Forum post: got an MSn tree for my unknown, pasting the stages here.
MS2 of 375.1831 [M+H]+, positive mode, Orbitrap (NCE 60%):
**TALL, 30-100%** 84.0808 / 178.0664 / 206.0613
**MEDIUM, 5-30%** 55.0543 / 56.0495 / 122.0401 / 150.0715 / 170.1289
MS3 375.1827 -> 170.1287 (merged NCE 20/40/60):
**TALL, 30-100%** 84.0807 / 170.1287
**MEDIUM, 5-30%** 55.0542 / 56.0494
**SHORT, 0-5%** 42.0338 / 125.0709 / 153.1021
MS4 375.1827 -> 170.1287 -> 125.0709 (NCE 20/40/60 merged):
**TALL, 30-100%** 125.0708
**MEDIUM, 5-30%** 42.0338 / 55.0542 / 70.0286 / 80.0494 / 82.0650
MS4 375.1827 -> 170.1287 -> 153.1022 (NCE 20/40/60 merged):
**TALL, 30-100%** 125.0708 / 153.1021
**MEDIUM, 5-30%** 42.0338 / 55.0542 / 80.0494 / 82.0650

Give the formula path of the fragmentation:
C19H24FN4O3+ -(C11H8FNO2)-> C8H16N3O+ -(C2H7N)-> C6H9N2O+
C19H24FN4O3+ -(C11H8FNO2)-> C8H16N3O+ -(H3N)-> C8H13N2O+
Formula	C19H23FN4O3
Smiles	N1(C2CCN(C(=O)C3CCN(c4ccc(F)cc4)C3=O)CC2)CCNC1=O
Name	1-{1-[1-(4-fluorophenyl)-2-oxopyrrolidine-3-carbonyl]piperidin-4-yl}imidazolidin-2-one
